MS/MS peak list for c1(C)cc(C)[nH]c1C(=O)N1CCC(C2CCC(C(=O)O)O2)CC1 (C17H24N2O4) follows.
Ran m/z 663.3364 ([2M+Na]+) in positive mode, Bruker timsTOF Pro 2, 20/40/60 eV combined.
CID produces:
m/z | Int.
200.1273 | 21
222.1096 | 18
343.1624 | 100
Collision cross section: 289.3
